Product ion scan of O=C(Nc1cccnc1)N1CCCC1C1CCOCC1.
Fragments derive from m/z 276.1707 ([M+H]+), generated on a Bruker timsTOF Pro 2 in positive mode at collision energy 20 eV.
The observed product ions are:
121.040:100 [C6H5N2O+] / 156.139:93 [C9H18NO+] / 182.118:6 [C10H16NO2+] / 276.171:97 [C15H22N3O2+]
Ion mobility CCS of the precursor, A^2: 167.1
